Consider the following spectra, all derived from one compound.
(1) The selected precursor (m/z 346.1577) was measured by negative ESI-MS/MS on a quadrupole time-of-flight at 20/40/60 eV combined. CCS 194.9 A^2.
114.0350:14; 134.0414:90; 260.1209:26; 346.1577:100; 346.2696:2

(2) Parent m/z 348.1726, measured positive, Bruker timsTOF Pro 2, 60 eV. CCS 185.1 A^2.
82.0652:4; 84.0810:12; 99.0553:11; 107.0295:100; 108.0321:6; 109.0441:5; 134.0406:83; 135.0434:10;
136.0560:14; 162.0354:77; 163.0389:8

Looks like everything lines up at 347.1650 from 346.1577 as [M-H]-; 347.1653 from 348.1726 as [M+H]+ neutral.
Formula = C18H22FN3O3
Fragments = from the [M+H]+ precursor, 162.0354 C9H5FNO+; 136.0560 C8H7FN+; 134.0406 C8H5FN+; 109.0441 C7H6F+; 84.0810 C5H10N+
Smiles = N1(C(=O)OC(C)C)CCC(NC(=O)c2cc3c(F)cccc3[nH]2)CC1
